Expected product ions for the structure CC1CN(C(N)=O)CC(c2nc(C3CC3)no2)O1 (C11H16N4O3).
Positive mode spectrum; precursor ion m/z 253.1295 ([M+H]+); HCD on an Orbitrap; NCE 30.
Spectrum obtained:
Mz = 236.103 ab = 8 annotation = C11H14N3O3+
Mz = 208.108 ab = 16 annotation = C10H14N3O2+
Mz = 180.077 ab = 6 annotation = C8H10N3O2+
Mz = 178.098 ab = 7 annotation = C9H12N3O+
Mz = 165.102 ab = 8 annotation = C9H13N2O+
Mz = 126.055 ab = 11 annotation = C6H8NO2+
Mz = 109.040 ab = 100 annotation = C5H5N2O+
Mz = 100.076 ab = 14 annotation = C5H10NO+
Mz = 98.060 ab = 18 annotation = C5H8NO+
Mz = 84.044 ab = 8 annotation = C4H6NO+
Mz = 58.065 ab = 7 annotation = C3H8N+
Mz = 41.039 ab = 14 annotation = C3H5+
